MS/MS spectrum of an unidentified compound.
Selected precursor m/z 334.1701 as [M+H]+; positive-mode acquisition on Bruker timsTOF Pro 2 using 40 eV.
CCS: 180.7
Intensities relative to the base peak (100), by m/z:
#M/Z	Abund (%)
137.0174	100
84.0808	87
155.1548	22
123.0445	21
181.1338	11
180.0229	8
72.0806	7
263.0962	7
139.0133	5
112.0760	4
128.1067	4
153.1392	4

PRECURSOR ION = C16H24N5OS+
FORMULA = C16H23N5OS
RDBE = 8
GROUPS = tertiary amine; urea; pyrrolidine; imidazole; thiazole
SMILES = O=C(NCc1cn2ccsc2n1)N1CCCC1CN1CCCC1
